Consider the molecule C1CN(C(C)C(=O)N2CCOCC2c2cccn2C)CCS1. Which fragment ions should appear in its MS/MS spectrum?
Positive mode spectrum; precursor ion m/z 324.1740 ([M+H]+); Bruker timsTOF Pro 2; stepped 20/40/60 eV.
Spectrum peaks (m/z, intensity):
74.006/6[C2H4NS+] 96.081/3[C6H10N+] 102.038/24[C4H8NS+] 124.076/21[C7H10NO+] 130.069/100[C6H12NS+] 132.065/6 201.106/23[C9H17N2OS+] 324.174/3[C16H26N3O2S+]
